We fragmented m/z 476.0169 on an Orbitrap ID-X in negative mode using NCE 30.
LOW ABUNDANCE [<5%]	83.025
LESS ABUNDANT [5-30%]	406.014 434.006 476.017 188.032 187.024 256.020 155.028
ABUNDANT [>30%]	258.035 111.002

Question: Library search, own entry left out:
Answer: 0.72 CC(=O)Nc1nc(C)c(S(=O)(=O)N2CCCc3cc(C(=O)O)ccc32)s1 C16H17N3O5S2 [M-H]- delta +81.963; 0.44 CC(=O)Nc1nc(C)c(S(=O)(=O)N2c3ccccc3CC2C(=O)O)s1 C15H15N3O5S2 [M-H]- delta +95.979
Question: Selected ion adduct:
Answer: [M-H]-
Question: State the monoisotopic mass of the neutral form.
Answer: 477.0252
Question: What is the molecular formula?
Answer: C15H13F6N3O4S2
Question: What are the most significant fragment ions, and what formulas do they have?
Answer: 434.006 C13H10F6N3O3S2-; 406.014 C14H11F3N3O4S2-; 111.002 C4H3N2S-
Question: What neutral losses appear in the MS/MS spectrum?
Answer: C2H2O (ketene) to 434.006
Question: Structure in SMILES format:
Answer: CC(=O)Nc1nc(C)c(S(=O)(=O)Nc2ccc(C(O)(C(F)(F)F)C(F)(F)F)cc2)s1
